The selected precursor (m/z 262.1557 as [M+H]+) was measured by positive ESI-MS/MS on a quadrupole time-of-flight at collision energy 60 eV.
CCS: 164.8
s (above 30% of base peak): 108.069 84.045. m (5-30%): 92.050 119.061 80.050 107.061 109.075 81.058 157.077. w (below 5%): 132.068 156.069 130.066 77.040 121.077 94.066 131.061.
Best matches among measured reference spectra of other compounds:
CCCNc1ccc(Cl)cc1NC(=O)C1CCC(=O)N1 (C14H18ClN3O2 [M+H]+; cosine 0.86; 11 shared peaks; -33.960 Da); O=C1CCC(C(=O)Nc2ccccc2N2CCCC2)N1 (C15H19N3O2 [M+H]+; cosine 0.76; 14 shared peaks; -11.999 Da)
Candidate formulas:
C14H19N3O2 (+2.7 ppm), C9H19F4N3O (+7.7 ppm), C7H16FN9O (+8.6 ppm); 8 CHNOPSFCl formulas within 10 ppm
Which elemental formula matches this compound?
C14H19N3O2
Which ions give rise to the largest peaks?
119.061 C7H7N2+; 108.069 C6H8N2+; 107.061 C6H7N2+; 92.050 C6H6N+; 84.045 C4H6NO+
List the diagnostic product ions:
77.040 = phenyl
Substructures:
amide; lactam; aniline nitrogen; benzene ring
What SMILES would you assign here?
CCCNc1ccccc1NC(=O)C1CCC(=O)N1
Q: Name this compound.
5-oxo-N-[2-(propylamino)phenyl]pyrrolidine-2-carboxamide
